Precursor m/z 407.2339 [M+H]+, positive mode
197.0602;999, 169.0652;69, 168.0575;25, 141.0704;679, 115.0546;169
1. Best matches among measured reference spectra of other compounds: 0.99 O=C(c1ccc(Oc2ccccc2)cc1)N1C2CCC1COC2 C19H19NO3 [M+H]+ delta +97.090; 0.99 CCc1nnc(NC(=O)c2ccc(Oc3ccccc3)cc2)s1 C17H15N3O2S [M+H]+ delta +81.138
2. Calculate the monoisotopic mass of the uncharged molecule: 406.2256
3. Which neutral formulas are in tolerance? C22H31FN2O4 (-0.4 ppm), C25H30N2O3 (+2.4 ppm), C20H39ClN2S2 (+5.7 ppm), C30H30O (-7.5 ppm), C17H29F3N6O2 (-9.3 ppm); 66 CHNOPSFCl formulas within 10 ppm
4. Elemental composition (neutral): C25H30N2O3
5. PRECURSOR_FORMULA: C25H31N2O3+
6. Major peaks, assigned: 197.0602 C13H9O2+, 169.0652 C12H9O+, 141.0704 C11H9+
7. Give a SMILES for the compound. O=C(c1ccc(Oc2ccccc2)cc1)N1CCC(C(=O)N2CCCCCC2)CC1
8. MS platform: Bruker timsTOF Pro 2
9. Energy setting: 60 eV
10. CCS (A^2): 209.4
